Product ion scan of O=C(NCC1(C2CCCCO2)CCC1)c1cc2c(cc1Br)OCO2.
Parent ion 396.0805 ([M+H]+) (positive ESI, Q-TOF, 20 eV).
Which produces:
strong (>30%): 226.934 [C8H4BrO3+] 243.961 [C8H7BrNO3+] 396.081 [C18H23BrNO4+]
medium (5-30%): 135.117 [C10H15+] 255.961 [C9H7BrNO3+]
